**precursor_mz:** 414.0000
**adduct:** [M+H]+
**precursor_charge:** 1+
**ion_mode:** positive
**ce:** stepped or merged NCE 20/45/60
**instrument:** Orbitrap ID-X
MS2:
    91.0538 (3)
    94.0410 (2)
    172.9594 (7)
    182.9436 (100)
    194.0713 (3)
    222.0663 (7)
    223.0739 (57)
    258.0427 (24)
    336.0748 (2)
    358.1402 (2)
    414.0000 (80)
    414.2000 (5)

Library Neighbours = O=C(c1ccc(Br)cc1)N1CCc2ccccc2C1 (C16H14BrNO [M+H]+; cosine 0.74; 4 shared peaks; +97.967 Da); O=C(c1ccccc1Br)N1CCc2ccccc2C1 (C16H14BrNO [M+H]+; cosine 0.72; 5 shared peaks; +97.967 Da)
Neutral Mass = 412.9931
Formula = C19H13BrClN3O
Fragments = 258.0427 C13H9ClN3O+; 223.0739 C13H9N3O+; 222.0663 C13H8N3O+; 182.9436 C7H4BrO+
Name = 4-amino-5-(4-bromobenzoyl)-1-(4-chlorophenyl)-2-methyl-1H-pyrrole-3-carbonitrile
Smiles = Cc1c(C#N)c(N)c(C(=O)c2ccc(Br)cc2)n1-c1ccc(Cl)cc1
